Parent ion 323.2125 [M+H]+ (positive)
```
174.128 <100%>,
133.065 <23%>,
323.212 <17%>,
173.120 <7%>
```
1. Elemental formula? C21H26N2O
2. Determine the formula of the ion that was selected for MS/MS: C21H27N2O+
3. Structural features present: amide; aniline nitrogen; benzene ring
4. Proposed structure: Cc1ccc(C(=O)NCCc2ccc3c(c2)CCCN3C)cc1C
5. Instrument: Orbitrap ID-X
6. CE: NCE 20%
